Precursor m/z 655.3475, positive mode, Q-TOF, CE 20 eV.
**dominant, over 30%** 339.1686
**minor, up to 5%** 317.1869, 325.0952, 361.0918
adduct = [2M+Na]+
formula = C18H24N2O3
